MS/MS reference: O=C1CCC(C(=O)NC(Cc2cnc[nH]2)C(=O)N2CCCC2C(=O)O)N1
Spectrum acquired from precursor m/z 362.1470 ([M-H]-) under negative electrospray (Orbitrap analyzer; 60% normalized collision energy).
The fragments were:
tall, over 30%: 124.0401 [C6H6NO2-],114.0558 [C5H8NO2-],167.0461 [C7H7N2O3-] | medium, 5 to 30%: 108.0564 [C5H6N3-],67.0298 [C3H3N2-],132.0564 [C7H6N3-],41.9981 [CNO-],58.0294 [C2H4NO-]
